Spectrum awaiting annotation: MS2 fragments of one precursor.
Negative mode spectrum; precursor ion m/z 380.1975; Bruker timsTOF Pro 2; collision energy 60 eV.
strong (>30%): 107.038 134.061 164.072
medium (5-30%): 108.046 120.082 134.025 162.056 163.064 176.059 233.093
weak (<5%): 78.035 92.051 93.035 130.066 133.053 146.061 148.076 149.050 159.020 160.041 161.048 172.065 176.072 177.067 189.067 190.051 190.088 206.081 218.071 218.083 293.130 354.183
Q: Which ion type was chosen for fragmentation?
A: [M-H]-
Q: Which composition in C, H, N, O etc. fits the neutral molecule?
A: C22H27N3O3
Q: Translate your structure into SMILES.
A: CCC(=O)Nc1ccc(O)c(C(=O)N2CCN(c3cccc(C)c3C)CC2)c1
Q: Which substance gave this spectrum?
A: N-{3-[4-(2,3-dimethylphenyl)piperazine-1-carbonyl]-4-hydroxyphenyl}propanamide
